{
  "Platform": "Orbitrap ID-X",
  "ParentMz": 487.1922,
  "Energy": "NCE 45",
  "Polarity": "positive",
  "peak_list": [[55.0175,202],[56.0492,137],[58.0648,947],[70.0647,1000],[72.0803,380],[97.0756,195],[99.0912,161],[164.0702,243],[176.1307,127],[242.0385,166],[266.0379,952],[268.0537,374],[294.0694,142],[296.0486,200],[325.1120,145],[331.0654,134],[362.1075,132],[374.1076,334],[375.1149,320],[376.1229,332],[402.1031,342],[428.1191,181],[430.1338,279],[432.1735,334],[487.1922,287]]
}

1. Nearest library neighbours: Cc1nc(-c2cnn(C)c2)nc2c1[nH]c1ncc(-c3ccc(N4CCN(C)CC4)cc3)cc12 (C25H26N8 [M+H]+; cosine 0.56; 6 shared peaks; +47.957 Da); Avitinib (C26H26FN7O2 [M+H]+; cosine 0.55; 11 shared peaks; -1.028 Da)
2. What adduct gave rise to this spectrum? [M+H]+
3. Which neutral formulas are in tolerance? C19H31F4N4O2PS (+1.6 ppm), C17H33Cl2FN8OS (-2.0 ppm), C26H26N6O2S (+2.3 ppm), C20H35ClO11 (-3.8 ppm), C16H32FN6O6PS (+4.8 ppm); 159 CHNOPSFCl formulas within 5 ppm
4. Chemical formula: C26H26N6O2S
5. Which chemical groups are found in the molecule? amide, tertiary amine, aniline nitrogen, benzene ring, piperazine, thiophene, pyrimidine
6. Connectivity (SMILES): C=CC(=O)Nc1cccc(Oc2nc(Nc3ccc(N4CCN(C)CC4)cc3)nc3ccsc23)c1
7. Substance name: Olmutinib
